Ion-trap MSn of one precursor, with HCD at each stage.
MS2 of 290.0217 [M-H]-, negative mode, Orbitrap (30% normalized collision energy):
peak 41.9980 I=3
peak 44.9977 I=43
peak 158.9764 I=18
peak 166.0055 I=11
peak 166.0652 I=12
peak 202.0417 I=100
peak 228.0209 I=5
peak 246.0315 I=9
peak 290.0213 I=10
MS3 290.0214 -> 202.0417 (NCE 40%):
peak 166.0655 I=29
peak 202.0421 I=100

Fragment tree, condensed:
C14H9ClNO4- -(C2O4)-> C12H9ClN-
1. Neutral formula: C14H10ClNO4
2. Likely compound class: Benzene and substituted derivatives / Benzoic acids and derivatives
3. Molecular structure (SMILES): c1ccc(Nc2cc(Cl)ccc2C(=O)O)c(C(=O)O)c1
4. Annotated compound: Lobenzarit
